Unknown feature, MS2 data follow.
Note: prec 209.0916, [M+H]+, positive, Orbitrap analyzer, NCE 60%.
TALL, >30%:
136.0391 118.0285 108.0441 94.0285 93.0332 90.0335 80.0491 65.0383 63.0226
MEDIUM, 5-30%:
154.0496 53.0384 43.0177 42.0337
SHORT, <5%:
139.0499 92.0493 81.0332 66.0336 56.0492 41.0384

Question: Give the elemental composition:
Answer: C10H12N2O3
Question: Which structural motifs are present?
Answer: carboxylic acid, amide, pyridine
Question: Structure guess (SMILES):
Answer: Cc1nc(C(=O)N(C)C)ccc1C(=O)O
